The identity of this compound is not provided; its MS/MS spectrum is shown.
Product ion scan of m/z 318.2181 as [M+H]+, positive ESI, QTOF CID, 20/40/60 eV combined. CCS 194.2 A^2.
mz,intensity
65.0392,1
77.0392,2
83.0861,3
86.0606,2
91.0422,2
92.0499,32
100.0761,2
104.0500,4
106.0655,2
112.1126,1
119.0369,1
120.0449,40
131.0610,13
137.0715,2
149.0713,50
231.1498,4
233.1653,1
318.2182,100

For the [M+H]+ case the neutral comes to 318.2181 - 1.0073 = 317.2108 Da.
With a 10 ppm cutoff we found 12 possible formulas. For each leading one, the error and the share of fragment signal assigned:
C11H27N9S -0.6 ppm, 27%
C18H27N3O2 +1.6 ppm, 100%
C13H28ClN7 +4.3 ppm, 32%
C11H24FN9O +6.4 ppm, 34%
C16H26F3N3 +9.3 ppm, 27%
Selected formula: C18H27N3O2 (error +1.6 ppm, RDBE 7).
Assign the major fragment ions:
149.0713 C8H9N2O+, loss of C10H19NO
131.0610 C8H7N2+, loss of C10H21NO2
120.0449 C7H6NO+, loss of C11H22N2O
104.0500 C7H6N+, loss of C11H22N2O2
92.0499 C6H6N+, loss of C12H22N2O2
Annotated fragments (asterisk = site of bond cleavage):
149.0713 *CNC(=O)c1ccc(C*)cn1
120.0449 *Cc1ccc(C(*)=O)nc1
92.0499 *Cc1ccc(*)nc1
So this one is N-(2-cyclopropyl-2-methylpropyl)-5-[(morpholin-4-yl)methyl]pyridine-2-carboxamide, C18H27N3O2, with SMILES CC(C)(CNC(=O)c1ccc(CN2CCOCC2)cn1)C1CC1.
